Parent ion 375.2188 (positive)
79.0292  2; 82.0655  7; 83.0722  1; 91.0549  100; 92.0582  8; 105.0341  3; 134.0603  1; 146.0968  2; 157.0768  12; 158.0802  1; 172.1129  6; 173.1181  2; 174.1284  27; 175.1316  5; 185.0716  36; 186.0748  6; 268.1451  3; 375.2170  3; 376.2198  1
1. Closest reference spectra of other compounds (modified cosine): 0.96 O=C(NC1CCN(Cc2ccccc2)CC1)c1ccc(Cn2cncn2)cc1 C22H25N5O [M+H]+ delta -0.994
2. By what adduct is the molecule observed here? [M+H]+
3. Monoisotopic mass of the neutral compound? 374.2107
4. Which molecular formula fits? C23H26N4O
5. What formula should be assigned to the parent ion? C23H27N4O+
6. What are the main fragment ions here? 185.0716 C11H9N2O+, 174.1284 C12H16N+, 91.0549 C7H7+
7. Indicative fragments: 105.0341 = benzoyl, 91.0549 = benzyl/tropylium
8. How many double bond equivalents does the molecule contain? 13
9. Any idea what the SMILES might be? O=C(NC1CCN(Cc2ccccc2)CC1)c1ccc(Cn2cccn2)cc1
10. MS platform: Bruker timsTOF Pro 2
11. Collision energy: 40 eV
12. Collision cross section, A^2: 200.9
